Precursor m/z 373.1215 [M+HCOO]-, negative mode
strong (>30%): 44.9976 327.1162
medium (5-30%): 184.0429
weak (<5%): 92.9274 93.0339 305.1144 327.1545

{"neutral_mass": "328.1245", "formula": "C18H20N2O2S", "precursor_ion": "C19H21N2O4S-", "fragments": "327.1162 C18H19N2O2S-, 184.0429 C8H10NO2S-", "groups": "sulfonamide, benzene ring, indole", "smiles": "c1(S(=O)(=O)N(C)CCc2c[nH]c3ccccc23)ccc(C)cc1", "instrument": "Orbitrap ID-X", "collision_energy": "NCE 15"}
